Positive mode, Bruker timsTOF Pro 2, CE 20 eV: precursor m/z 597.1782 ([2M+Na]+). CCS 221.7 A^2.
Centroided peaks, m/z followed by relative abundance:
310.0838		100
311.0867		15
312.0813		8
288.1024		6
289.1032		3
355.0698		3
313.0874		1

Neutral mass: 287.0940
Elemental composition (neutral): C11H17N3O4S
